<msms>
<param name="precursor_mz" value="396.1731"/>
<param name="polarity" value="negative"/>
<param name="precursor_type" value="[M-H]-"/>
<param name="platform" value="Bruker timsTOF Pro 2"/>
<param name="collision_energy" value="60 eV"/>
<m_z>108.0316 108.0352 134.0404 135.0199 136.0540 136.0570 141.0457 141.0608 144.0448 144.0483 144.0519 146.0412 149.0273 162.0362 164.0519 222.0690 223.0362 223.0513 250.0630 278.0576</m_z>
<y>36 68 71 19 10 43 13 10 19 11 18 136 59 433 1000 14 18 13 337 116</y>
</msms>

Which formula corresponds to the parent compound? C22H24FN3O3. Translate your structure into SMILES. O=C1CCc2cc(C(=O)Nc3ncccc3OCC3CCCCC3)c(F)cc2N1.
